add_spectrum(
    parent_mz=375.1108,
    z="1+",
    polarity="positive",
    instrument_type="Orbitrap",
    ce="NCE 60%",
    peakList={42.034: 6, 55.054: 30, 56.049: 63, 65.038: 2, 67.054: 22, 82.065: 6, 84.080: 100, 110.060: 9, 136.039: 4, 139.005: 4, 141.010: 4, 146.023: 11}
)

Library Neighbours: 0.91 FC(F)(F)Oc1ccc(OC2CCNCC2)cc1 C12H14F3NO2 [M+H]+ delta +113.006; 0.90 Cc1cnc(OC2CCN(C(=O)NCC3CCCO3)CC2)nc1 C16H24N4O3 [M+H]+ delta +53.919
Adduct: [M+H]+
Neutral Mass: 374.1033
Formula: C19H19ClN2O4
Fragments: 146.023 C8H4NO2+, 84.080 C5H10N+, 67.054 C5H7+, 56.049 C3H6N+, 55.054 C4H7+
Groups: carboxylic acid, urea, benzene ring, piperidine, aryl chloride
Smiles: O=C(O)c1cccc(NC(=O)N2CCC(Oc3ccccc3Cl)CC2)c1
